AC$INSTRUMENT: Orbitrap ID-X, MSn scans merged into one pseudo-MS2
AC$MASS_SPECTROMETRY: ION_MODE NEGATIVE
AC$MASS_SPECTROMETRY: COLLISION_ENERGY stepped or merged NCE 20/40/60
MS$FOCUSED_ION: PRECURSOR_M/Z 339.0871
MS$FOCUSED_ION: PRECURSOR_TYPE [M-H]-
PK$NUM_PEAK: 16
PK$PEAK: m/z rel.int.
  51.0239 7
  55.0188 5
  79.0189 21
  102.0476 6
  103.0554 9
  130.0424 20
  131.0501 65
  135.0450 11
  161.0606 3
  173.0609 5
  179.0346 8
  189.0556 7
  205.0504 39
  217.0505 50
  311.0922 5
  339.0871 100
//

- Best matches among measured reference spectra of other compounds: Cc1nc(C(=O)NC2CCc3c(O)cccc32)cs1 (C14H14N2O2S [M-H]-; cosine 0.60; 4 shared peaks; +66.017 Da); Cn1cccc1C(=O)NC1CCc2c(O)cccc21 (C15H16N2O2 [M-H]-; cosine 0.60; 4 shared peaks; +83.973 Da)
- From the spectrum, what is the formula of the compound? C19H16O6
- Chemical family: Phenylpropanoids and polyketides > Homoisoflavonoids
- What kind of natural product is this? Polyketides / Chromanes
- Name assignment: Methylophiopogonone A
- Best-matching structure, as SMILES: Cc1c(O)c(C)c2occ(Cc3ccc4c(c3)OCO4)c(=O)c2c1O
